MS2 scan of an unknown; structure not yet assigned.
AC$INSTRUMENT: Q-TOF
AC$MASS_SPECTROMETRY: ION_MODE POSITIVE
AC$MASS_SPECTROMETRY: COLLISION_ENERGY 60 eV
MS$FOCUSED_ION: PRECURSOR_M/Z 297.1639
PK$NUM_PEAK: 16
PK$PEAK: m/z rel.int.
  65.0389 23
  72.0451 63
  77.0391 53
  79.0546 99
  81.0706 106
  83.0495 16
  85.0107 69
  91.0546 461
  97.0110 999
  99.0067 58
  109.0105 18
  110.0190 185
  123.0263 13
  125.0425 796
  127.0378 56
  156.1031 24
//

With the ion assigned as [M+H]+, the free molecule has mass 297.1639 - 1.0073 = 296.1566.
Formula: C15H24N2O2S, +2.6 ppm, RDBE 5 (one of 22 candidates at 10 ppm).
Assign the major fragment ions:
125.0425 C7H9S+, loss of C8H16N2O2
110.0190 C6H6S+, loss of C9H19N2O2
97.0110 C5H5S+, loss of C10H20N2O2
81.0706 C6H9+, loss of C9H16N2O2S
79.0546 C6H7+, loss of C9H18N2O2S
Candidate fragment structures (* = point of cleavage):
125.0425 *C(C)c1ccc(C)s1
97.0110 *c1ccc(C)s1
Everything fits N,N-dimethyl-5-({[1-(5-methylthiophen-2-yl)ethyl]amino}methyl)oxolane-2-carboxamide, C15H24N2O2S, SMILES Cc1ccc(C(C)NCC2CCC(C(=O)N(C)C)O2)s1.
